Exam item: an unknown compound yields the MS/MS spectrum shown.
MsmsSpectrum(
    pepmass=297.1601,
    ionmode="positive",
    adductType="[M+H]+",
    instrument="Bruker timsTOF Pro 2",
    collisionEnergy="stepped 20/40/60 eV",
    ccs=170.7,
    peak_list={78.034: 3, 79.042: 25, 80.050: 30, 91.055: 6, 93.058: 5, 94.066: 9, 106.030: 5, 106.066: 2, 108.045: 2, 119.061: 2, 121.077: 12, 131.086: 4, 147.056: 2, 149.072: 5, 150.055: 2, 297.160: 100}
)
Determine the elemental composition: C18H20N2O2
Resolved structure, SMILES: O=C(c1ccncc1)N1CCOC(CCc2ccccc2)C1
